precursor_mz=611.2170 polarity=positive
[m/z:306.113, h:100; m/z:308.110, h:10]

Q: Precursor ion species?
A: [2M+H]+
Q: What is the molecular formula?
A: C14H16ClN5O
Q: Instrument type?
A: Bruker timsTOF Pro 2
Q: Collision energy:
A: 20 eV
Q: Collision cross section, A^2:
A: 218.1
